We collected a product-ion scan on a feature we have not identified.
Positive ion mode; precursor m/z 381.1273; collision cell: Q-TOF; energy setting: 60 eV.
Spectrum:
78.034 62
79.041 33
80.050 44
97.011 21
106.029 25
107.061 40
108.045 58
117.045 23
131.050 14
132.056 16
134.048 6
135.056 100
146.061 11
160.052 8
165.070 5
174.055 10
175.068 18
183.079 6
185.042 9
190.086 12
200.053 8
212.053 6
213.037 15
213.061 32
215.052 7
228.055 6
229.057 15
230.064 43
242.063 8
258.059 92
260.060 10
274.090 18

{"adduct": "[M+H]+", "neutral_mass": "380.1195", "formula": "C21H20N2O3S", "smiles": "COc1cc2c(cc1OC)C(c1cccs1)N(C(=O)c1cccnc1)CC2"}
